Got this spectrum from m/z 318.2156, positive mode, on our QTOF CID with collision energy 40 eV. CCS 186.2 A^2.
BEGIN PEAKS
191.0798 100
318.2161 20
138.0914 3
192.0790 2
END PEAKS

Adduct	[M+Na]+
Formula	C16H29N3O2
Precursor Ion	C16H29N3NaO2+
Smiles	CC1CCC(N(C)C(=O)NCC(=O)N2CCCCC2)CC1
